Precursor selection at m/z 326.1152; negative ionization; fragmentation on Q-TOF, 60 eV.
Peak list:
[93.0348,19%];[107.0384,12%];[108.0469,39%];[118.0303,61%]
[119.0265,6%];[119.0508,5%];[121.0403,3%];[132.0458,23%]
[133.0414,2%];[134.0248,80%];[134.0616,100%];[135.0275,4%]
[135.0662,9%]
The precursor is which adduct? [M-H]-
Which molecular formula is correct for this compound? C17H17N3O4
SMILES: COc1ccc(CNC(=O)C(C)n2c(=O)oc3ccccc32)cn1
Compound: N-[(6-methoxypyridin-3-yl)methyl]-2-(2-oxo-2,3-dihydro-1,3-benzoxazol-3-yl)propanamide
